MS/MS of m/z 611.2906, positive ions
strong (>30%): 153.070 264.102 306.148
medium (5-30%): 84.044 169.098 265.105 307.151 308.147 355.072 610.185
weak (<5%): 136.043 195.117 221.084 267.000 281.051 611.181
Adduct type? [2M+H]+. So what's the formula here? C12H23N3O4S. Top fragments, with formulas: 306.148 C12H24N3O4S+; 169.098 C8H13N2O2+; 136.043 C4H10NO2S+; 84.044 C4H6NO+. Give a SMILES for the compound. CC(C)N(CCCNC(=O)C1CCC(=O)N1)S(C)(=O)=O. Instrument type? Bruker timsTOF Pro 2. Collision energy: 20/40/60 eV combined. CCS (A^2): 229.6.
